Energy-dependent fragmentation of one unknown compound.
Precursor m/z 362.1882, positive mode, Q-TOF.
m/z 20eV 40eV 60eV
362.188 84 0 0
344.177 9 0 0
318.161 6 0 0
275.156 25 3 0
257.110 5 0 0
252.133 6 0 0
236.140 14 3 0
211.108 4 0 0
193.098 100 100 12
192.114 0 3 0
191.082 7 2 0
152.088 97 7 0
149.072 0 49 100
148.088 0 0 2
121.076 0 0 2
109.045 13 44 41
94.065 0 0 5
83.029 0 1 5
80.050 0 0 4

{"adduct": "[M+H]+", "formula": "C19H24FN3O3", "smiles": "n1c(C(=O)N(CCO)Cc2cccc(F)c2)c2c(n1C)C(C)OC(C)C2"}
